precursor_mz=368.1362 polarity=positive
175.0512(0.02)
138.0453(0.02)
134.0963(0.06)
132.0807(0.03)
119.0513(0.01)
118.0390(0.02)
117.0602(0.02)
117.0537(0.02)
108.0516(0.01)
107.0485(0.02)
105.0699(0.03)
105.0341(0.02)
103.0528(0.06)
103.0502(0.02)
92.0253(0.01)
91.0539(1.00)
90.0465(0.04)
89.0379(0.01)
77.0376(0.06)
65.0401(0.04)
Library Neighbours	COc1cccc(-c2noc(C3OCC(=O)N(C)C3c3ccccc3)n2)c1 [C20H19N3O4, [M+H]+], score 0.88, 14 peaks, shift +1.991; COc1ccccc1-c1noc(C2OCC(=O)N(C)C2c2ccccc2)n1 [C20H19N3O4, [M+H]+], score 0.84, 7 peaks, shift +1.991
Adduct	[M+Na]+
Candidate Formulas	C21H19N3O2 (-2.2 ppm), C12H28ClN3O4S (-5.6 ppm), C16H19N5O4 (+9.5 ppm); 55 CHNOPSFCl formulas within 10 ppm
Formula	C21H19N3O2
Fragments	134.0963 C9H12N+, 132.0807 C9H10N+, 91.0539 C7H7+, 90.0465 C7H6+, 77.0376 C6H5+
Diagnostic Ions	77.0376 = phenyl
Groups	amide, nitrile, benzene ring
Smiles	Cc1ccc(-c2nc(CCNC(=O)c3cc(C#N)ccc3C)co2)cc1
Instrument	Bruker timsTOF Pro 2
Collision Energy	60 eV
Ccs	261.2
